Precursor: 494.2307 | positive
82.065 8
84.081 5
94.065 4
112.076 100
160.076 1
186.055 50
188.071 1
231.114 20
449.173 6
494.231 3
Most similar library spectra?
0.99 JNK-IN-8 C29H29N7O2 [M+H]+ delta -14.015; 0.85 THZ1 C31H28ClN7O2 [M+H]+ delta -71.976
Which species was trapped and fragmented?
[M+H]+
Determine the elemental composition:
C28H27N7O2
What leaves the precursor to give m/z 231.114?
C15H13N5
Propose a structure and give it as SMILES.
CN(C)CC=CC(=O)Nc1cccc(C(=O)Nc2ccc(Nc3nccc(-c4cccnc4)n3)cc2)c1
Structure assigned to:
JNK-IN-7
Instrument:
Orbitrap ID-X
Collision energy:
NCE 30
